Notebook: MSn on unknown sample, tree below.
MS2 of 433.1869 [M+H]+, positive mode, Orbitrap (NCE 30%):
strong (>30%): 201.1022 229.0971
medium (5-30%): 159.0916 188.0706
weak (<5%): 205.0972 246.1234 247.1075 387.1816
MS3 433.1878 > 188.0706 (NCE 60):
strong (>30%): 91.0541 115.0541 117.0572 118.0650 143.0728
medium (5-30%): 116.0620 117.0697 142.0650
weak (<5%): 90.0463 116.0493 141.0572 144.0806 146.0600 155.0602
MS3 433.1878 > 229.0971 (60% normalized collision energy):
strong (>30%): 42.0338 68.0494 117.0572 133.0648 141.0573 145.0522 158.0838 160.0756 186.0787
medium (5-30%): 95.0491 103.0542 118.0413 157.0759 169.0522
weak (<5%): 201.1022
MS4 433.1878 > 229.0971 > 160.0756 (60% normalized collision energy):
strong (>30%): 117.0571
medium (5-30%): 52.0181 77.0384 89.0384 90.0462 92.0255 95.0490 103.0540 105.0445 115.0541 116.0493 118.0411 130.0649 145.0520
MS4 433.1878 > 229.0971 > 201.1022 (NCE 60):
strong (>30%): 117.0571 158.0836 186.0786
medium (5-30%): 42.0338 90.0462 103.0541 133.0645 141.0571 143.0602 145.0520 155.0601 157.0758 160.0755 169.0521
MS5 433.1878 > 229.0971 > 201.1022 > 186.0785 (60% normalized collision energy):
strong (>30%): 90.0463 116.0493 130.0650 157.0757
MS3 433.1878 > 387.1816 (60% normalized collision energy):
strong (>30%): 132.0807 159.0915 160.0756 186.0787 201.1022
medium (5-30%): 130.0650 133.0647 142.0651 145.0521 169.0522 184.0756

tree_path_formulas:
C24H25N4O4+ -(C13H15N3O2)-> C11H10NO2+
C24H25N4O4+ -(C11H12N2O2)-> C13H13N2O2+ -(C3H3NO)-> C10H10NO+
C24H25N4O4+ -(C11H12N2O2)-> C13H13N2O2+ -(CO)-> C12H13N2O+ -(CH3)-> C11H10N2O+
C24H25N4O4+ -(CH2O2)-> C23H23N4O2+
Question: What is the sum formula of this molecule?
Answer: C24H24N4O4
Question: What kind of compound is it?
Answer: Organic acids and derivatives > Carboxylic acids and derivatives
Question: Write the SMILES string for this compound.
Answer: COc1ccc(-c2n[nH]c(C)c2CC(=O)NC(Cc2c[nH]c3ccccc23)C(=O)O)cc1
